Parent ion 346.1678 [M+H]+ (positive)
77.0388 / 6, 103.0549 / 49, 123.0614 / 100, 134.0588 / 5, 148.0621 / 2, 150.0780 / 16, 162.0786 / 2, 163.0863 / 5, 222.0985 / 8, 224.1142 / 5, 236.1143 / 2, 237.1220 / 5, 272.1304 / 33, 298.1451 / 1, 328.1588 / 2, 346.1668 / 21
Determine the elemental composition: C17H20FN5O2. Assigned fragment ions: 272.1304 C14H15FN5+; 237.1220 C10H15N5O2+; 224.1142 C9H14N5O2+; 222.0985 C9H12N5O2+; 123.0614 C8H8F+; 77.0388 C6H5+. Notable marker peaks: 77.0388 = phenyl. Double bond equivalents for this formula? 10. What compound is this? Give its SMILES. CN(CCc1ccc(F)cc1)c1ncnc2c1ncn2C(CO)CO. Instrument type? Bruker timsTOF Pro 2. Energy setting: 40 eV. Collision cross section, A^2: 176.1.
